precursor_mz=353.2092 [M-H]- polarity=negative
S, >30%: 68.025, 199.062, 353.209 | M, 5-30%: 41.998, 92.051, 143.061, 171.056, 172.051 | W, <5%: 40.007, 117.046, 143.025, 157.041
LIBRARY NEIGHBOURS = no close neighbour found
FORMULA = C19H26N6O
PRECURSOR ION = C19H25N6O-
FRAGMENTS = 199.062 C10H7N4O-; 143.061 C9H7N2-; 92.051 C6H6N-; 68.025 C2H2N3-; 41.998 CNO-; 40.007 CN2-
SMILES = O=C(Nc1cccc(Cn2cncn2)c1)N1CCCC(N2CCCC2)C1
INSTRUMENT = Orbitrap ID-X, MSn scans merged into one pseudo-MS2
COLLISION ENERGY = stepped or merged NCE 20/40/45/60
